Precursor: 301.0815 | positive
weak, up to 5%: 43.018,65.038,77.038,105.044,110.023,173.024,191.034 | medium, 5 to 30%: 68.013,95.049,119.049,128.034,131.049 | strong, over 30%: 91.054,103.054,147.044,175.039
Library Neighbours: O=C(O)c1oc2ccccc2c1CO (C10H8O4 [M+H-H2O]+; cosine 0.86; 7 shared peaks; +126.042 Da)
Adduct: [M+H]+
Formula: C15H12N2O5
Smiles: Cc1ocnc1C(=O)NCc1c(C(=O)O)oc2ccccc12
Instrument: Orbitrap ID-X
Collision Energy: NCE 60
